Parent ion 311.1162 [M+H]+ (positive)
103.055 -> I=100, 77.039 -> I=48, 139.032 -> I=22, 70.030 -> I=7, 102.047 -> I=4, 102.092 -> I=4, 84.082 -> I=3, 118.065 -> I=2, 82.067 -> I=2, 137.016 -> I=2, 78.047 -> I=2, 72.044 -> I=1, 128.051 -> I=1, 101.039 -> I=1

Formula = C15H19ClN2O3
Smiles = CC1CN(C(=O)C(=O)NCCc2ccccc2Cl)CCO1
Instrument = Bruker timsTOF Pro 2
Collision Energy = 60 eV
Ccs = 167.4
